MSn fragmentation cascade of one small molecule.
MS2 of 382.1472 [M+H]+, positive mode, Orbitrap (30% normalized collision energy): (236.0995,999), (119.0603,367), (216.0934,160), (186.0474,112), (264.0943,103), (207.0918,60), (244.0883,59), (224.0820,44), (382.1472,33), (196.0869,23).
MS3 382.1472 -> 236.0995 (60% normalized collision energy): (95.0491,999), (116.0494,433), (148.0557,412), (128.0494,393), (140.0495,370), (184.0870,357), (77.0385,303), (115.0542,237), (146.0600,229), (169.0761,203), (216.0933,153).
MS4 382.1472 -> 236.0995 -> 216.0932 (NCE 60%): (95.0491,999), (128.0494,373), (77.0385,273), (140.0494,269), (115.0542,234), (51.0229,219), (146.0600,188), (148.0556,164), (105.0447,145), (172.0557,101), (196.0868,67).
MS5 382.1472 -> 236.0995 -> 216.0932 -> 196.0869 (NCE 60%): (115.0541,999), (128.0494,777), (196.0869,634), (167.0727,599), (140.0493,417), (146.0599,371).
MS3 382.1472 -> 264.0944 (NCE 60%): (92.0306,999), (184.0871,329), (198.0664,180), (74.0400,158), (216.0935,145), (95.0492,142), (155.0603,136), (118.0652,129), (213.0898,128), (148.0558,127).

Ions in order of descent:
C20H18F2N5O+ -(C8H6N2O)-> C12H12F2N3+ -(FH)-> C12H11FN3+ -(FH)-> C12H10N3+
C20H18F2N5O+ -(C7H6N2)-> C13H12F2N3O+
Composition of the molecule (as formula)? C20H17F2N5O. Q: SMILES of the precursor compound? O=C(Nc1cnn(C)c1C(F)F)C(c1ccccc1)n1cnc2ccccc21.
